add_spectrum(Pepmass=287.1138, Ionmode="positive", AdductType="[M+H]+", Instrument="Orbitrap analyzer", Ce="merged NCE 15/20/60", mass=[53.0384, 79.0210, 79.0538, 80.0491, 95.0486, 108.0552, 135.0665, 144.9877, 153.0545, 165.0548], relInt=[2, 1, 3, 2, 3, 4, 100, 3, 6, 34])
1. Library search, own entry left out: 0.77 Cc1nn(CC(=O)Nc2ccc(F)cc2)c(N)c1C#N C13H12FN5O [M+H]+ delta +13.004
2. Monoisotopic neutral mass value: 286.1066
3. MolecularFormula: C14H14N4O3
4. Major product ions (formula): 165.0548 C9H9O3+; 153.0545 C8H9O3+; 135.0665 C6H7N4+; 108.0552 C5H6N3+; 95.0486 C6H7O+
5. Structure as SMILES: COc1cc2c(cc1CNc1n[nH]c(C)c1C#N)OCO2
